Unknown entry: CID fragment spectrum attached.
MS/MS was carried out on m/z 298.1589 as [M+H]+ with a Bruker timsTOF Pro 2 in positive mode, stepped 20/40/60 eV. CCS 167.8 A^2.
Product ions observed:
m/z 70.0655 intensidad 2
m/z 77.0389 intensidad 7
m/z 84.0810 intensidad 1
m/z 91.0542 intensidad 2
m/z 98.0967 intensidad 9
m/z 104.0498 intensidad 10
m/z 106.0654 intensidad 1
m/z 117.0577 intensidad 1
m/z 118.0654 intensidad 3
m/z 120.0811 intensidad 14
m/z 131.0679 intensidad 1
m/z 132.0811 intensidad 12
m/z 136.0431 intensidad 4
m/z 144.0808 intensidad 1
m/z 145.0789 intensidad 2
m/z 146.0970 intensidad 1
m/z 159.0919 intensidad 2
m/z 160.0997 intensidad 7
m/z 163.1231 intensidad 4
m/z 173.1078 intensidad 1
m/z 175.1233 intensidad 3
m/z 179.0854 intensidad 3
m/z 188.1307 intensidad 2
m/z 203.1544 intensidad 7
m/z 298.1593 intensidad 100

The [M+H]+ assignment implies a neutral mass of 298.1589 - 1.0073 = 297.1516 Da.
Formula: C14H23N3O2S, +1.8 ppm, RDBE 5 (one of 22 candidates at 10 ppm).
Key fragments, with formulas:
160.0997 C10H12N2+, loss of C4H12NO2S
132.0811 C9H10N+, loss of C5H14N2O2S
120.0811 C8H10N+, loss of C6H14N2O2S
104.0498 C7H6N+, loss of C7H18N2O2S
98.0967 C6H12N+, loss of C8H12N2O2S
Structural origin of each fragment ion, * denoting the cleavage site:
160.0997 *N1CCN(c2ccccc2)CC1
Conclusion: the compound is CC(CN1CCN(c2ccccc2)CC1)NS(C)(=O)=O, formula C14H23N3O2S.
